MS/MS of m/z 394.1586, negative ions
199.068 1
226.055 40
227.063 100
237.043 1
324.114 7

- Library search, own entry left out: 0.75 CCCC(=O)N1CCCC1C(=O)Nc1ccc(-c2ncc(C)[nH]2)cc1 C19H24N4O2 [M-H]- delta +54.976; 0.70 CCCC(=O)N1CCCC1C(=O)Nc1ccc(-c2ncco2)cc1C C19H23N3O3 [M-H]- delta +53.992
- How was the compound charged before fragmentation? [M-H]-
- Enter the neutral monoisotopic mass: 395.1645
- What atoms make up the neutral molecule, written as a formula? C22H22FN3O3
- Structural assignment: CC(C)C(=O)N1CCCC1C(=O)Nc1ccc2nc(-c3ccc(F)cc3)oc2c1
- Instrument: Bruker timsTOF Pro 2
- Which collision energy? 60 eV
- CCS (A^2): 214.5
